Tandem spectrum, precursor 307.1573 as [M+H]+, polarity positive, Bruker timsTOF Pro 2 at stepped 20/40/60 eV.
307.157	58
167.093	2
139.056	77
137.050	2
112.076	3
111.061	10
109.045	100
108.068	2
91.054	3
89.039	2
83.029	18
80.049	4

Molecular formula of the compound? C15H19FN4O2
Characteristic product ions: 109.045 = fluorobenzyl; 91.054 = benzyl/tropylium
Proposed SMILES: COc1ccc(F)cc1CN1CC(OC)C(c2c[nH]nn2)C1
